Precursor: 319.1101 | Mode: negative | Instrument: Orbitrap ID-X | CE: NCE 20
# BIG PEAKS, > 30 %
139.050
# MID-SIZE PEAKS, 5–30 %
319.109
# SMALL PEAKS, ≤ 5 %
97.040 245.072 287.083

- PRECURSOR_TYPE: [M-H]-
- Theoretical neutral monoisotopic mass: 320.1172
- Deduce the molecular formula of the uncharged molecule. C16H17FN2O4
- Total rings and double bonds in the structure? 9
- Predicted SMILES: O=C(OC)C1C(c2cccc(F)c2)c2c([nH][nH]c2=O)CC1(C)O
- Name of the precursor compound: methyl 4-(3-fluorophenyl)-3,6-dihydroxy-6-methyl-4,5,6,7-tetrahydro-1H-indazole-5-carboxylate
